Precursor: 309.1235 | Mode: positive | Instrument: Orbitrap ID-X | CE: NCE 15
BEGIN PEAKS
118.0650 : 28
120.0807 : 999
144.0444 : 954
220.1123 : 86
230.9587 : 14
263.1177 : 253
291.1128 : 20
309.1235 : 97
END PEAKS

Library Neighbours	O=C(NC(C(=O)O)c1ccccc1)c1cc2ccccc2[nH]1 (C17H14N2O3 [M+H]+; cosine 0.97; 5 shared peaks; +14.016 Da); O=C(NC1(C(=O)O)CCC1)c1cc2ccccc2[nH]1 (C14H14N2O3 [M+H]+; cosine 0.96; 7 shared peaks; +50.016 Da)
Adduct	[M+H]+
Formula	C18H16N2O3
Fragments	263.1177 C17H15N2O+; 144.0444 C9H6NO+; 120.0807 C8H10N+
Smiles	OC(=O)C(Cc1ccccc1)NC(=O)c1cc2ccccc2[nH]1
